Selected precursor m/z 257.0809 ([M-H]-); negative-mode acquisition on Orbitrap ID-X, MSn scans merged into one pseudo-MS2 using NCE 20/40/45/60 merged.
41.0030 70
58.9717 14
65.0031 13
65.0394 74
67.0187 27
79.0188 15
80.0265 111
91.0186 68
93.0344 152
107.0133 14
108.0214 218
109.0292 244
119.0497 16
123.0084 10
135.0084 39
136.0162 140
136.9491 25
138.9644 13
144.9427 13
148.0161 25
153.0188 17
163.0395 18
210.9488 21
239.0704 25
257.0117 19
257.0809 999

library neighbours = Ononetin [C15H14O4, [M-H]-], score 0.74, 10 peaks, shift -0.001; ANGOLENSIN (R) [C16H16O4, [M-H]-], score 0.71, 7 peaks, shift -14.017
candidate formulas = C16H15FS (+1.3 ppm), C6H13F3N6S (+2.8 ppm), C15H14O4 (-4.0 ppm); 13 CHNOPSFCl formulas within 5 ppm
formula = C15H14O4
fragments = 136.0162 C7H4O3-; 135.0084 C7H3O3-; 109.0292 C6H5O2-; 108.0214 C6H4O2-; 93.0344 C6H5O-; 91.0186 C6H3O-; 80.0265 C5H4O-; 65.0394 C5H5-
class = Alpha-methyldeoxybenzoin flavonoids
groups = ketone, phenol, benzene ring
smiles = CC(C(=O)c1ccc(O)cc1O)c1ccc(O)cc1
name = O-Desmethylangolensin
